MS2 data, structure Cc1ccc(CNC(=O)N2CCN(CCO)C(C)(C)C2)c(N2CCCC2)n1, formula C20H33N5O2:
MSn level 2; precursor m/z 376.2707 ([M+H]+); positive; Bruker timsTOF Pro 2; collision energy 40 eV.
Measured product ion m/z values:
# ABUNDANT (>30%)
175.124 [C11H15N2+], 218.129 [C12H16N3O+]
# LESS ABUNDANT (5-30%)
106.065 [C7H8N+], 163.124 [C10H15N2+], 185.129 [C9H17N2O2+]
# LOW ABUNDANCE (<5%)
159.150 [C8H19N2O+], 161.108 [C10H13N2+], 167.118 [C9H15N2O+]
Ion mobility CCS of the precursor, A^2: 198.3
